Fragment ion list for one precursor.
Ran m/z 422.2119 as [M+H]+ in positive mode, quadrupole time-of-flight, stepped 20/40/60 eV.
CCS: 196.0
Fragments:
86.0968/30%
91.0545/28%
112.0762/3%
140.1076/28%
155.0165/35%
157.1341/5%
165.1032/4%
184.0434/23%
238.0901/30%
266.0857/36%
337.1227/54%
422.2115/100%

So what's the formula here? C21H31N3O4S. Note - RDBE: 8. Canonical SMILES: Cc1ccc(S(=O)(=O)N2CCC(C(=O)NCCC(=O)N3CCCCC3)CC2)cc1.
